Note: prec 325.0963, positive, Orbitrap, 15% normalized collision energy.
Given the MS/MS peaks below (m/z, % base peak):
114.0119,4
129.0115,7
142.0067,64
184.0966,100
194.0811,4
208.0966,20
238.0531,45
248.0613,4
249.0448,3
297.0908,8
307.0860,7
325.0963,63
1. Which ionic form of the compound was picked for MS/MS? [M+H]+
2. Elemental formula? C13H16N4O4S
3. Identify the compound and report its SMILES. COc1cc(NC(=O)CSc2cn[nH]n2)cc(OC)c1OC
